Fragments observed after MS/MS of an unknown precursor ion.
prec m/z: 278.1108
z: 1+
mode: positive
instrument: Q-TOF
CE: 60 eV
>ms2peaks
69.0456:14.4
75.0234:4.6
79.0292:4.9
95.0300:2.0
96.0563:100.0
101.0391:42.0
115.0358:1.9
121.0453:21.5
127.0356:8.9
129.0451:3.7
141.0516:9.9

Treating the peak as [M+H]+ leaves a neutral of 278.1108 - 1.0073 = 277.1035 Da.
10 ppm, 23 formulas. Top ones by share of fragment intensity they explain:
C9H11N9O2 -0.2 ppm, 99%
C14H13F2N3O +3.1 ppm, 100%
C14H16FN3S -5.0 ppm, 90%
C17H12FN3 +7.2 ppm, 90%
C7H10F3N9 +8.7 ppm, 100%
Coverage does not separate C14H13F2N3O from C7H10F3N9; the formula is C14H13F2N3O (+3.1 ppm, RDBE 9).
What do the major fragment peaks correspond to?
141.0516 C8H7F2+, loss of C6H7N3O
127.0356 C7H5F2+, loss of C7H9N3O
121.0453 C8H6F+, loss of C6H8FN3O
101.0391 C8H5+, loss of C6H9F2N3O
79.0292 C4H3N2+, loss of C10H11F2NO
Substructures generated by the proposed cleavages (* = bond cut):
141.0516 *C(C)c1ccc(F)cc1F
127.0356 *C(*)c1ccc(F)cc1F
79.0292 *c1cnccn1
The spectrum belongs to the C14H13F2N3O compound CC(CC(=O)Nc1cnccn1)c1ccc(F)cc1F.
